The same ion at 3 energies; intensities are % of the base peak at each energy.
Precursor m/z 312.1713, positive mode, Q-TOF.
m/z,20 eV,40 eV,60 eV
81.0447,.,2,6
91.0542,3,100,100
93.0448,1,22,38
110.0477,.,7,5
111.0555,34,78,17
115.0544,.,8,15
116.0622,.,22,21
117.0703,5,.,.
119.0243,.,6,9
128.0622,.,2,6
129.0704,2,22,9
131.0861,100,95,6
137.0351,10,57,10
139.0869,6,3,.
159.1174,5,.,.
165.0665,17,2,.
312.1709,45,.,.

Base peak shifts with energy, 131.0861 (C10H11+) first, then 91.0542 (C7H7+) at the top of the ramp.
What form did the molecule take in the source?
[M+H]+
Predicted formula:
C18H21N3O2
Any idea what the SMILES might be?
CCOc1ncccc1NC(=O)NC(c1ccccc1)C1CC1
